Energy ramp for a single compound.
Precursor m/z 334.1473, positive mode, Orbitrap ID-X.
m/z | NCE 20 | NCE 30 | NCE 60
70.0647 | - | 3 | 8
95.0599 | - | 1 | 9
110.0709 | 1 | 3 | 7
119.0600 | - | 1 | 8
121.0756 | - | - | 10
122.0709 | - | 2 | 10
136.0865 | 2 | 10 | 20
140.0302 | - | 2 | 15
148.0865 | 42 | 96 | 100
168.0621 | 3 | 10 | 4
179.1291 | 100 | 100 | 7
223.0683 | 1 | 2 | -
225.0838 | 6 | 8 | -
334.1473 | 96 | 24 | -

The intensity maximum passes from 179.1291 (C9H15N4+) at low energy to 148.0865 (C8H10N3+) at high energy.
adduct	[M+H]+
fragments	179.1291 C9H15N4+, 148.0865 C8H10N3+, 140.0302 C7H4F2N+, 136.0865 C7H10N3+, 122.0709 C6H8N3+
formula	C16H17F2N5O
smiles	Cc1ccc(N2CC(N(C)C(=O)Nc3c(F)cccc3F)C2)nn1
name	1-(2,6-difluorophenyl)-3-methyl-3-[1-(6-methylpyridazin-3-yl)azetidin-3-yl]urea
